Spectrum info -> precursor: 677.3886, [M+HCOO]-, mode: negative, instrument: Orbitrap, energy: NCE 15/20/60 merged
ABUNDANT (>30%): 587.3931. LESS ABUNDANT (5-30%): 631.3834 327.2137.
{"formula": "C36H56O9", "fragments": "631.3834 C36H55O9-; 587.3931 C35H55O7-", "class": "Lipids and lipid-like molecules > Prenol lipids > Terpene glycosides", "np_class": "Terpenoids / Triterpenoids / Oleanane triterpenoids", "groups": "carboxylic acid; alcohol; glycoside", "smiles": "CC1OC(OC2CCC3(C)C(CCC4(C)C3CC=C3C5CC(C)(C)CCC5(C(=O)O)CCC34C(=O)O)C2(C)C)C(O)C(O)C1O", "reported_from": "Isertia haenkeana"}
